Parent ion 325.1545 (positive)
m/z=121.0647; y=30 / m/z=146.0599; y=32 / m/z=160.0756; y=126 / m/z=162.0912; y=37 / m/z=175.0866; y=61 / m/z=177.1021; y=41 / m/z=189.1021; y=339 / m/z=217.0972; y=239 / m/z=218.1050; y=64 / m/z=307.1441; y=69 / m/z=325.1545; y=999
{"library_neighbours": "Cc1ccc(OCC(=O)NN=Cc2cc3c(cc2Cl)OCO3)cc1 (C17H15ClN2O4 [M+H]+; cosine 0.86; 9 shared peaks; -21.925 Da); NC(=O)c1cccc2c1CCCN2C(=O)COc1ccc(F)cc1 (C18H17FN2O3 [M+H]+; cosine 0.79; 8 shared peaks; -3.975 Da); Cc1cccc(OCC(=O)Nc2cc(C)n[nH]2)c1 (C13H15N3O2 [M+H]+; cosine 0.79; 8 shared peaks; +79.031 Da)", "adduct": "[M+H]+", "formula": "C19H20N2O3", "fragments": "217.0972 C12H13N2O2+; 189.1021 C11H13N2O+; 160.0756 C10H10NO+", "smiles": "Cc1ccc(OCC(=O)NN=C2CCOc3c(C)cccc32)cc1", "instrument": "Orbitrap ID-X", "collision_energy": "NCE 20"}
